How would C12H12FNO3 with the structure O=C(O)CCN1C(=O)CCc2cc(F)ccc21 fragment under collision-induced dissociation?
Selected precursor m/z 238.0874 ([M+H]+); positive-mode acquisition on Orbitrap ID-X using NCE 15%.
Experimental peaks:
55.018:0.06 "C3H3O+" / 150.072:0.02 "C9H9FN+" / 166.066:0.07 "C9H9FNO+" / 178.066:0.60 "C10H9FNO+" / 220.077:1.00 "C12H11FNO2+" / 238.088:0.06 "C12H13FNO3+"
